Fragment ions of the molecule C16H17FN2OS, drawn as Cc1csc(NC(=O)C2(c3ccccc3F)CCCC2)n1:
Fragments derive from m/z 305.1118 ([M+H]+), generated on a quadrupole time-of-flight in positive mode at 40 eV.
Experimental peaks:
109.0452 , 100; 115.0328 , 9; 163.0923 , 29
Collision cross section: 168.6
